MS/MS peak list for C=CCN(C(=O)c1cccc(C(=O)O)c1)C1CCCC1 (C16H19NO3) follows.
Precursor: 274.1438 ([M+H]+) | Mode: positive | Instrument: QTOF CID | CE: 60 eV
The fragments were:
65.0388 67
75.0228 21
93.0335 26
102.0344 4
103.0180 14
121.0290 100
148.0409 6
149.0234 27
Ion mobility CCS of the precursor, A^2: 164.5
